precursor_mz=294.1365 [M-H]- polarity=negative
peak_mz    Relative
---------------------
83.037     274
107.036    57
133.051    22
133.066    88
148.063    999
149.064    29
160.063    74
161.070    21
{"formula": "C16H17N5O", "smiles": "Cc1cc(NCC2CCOc3ccccc32)n2ncnc2n1", "instrument": "Bruker timsTOF Pro 2", "collision_energy": "40 eV", "ccs": "175.5"}
